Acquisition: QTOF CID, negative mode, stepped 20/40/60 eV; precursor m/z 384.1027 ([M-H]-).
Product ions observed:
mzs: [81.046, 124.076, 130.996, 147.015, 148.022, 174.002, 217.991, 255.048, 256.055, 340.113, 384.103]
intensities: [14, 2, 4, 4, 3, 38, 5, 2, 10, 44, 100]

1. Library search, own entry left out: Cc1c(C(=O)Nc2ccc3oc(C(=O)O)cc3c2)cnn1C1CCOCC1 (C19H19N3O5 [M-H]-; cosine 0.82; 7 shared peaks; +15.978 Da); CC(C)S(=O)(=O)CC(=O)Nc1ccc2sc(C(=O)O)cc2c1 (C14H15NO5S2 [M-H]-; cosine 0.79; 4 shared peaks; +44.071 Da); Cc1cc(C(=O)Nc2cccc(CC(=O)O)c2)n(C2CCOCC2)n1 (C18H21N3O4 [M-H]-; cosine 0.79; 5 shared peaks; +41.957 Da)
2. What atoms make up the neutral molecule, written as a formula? C19H19N3O4S
3. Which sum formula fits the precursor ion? C19H18N3O4S-
4. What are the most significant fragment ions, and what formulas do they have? 340.113 C18H18N3O2S-; 256.055 C13H10N3OS-; 217.991 C10H4NO3S-; 174.002 C9H4NOS-; 81.046 C4H5N2-
5. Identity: 5-[3-methyl-1-(oxan-4-yl)-1H-pyrazole-5-amido]-1-benzothiophene-2-carboxylic acid
6. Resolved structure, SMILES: Cc1cc(C(=O)Nc2ccc3sc(C(=O)O)cc3c2)n(C2CCOCC2)n1
